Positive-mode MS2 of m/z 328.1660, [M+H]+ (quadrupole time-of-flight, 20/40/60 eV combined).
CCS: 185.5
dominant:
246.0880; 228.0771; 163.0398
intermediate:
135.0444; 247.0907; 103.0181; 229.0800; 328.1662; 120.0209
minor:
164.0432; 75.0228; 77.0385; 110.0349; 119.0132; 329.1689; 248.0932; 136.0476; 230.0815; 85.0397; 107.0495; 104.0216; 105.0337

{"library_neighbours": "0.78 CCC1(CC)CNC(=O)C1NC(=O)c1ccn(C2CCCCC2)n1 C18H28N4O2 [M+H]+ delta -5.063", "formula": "C18H21N3O3", "precursor_ion": "C18H22N3O3+", "fragments": "246.0880 C12H12N3O3+; 228.0771 C12H10N3O2+; 163.0398 C9H7O3+", "diagnostic_ions": "77.0385 = phenyl", "smiles": "COC(=O)c1ccc(C(=O)Nc2ccnn2C2CCCCC2)cc1", "name": "methyl 4-[(1-cyclohexyl-1H-pyrazol-5-yl)carbamoyl]benzoate"}
